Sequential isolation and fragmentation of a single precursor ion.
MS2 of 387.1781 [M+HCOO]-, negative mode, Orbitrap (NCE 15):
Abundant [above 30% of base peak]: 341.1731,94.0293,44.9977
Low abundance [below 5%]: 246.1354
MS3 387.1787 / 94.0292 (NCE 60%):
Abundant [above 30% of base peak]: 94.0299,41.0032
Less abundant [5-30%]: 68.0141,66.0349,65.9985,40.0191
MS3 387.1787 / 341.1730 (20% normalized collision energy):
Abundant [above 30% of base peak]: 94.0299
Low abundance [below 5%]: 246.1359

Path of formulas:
C18H23N6O4-, minus C13H19N5O3 gives C5H4NO-
C18H23N6O4-, minus CH2O2 gives C17H21N6O2-
Question: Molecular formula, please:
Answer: C17H22N6O2
Question: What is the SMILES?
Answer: Cc1nc2n(n1)CC(NC(=O)N1CCC(Oc3ccncc3)C1)CC2
